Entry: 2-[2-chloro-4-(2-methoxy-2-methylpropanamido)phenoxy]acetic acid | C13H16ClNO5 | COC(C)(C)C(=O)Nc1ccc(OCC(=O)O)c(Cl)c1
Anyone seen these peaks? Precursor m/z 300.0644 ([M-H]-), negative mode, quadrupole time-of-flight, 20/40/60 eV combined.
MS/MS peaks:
242.0591(100) C11H13ClNO3-,
167.0268(16),
140.9989(13)
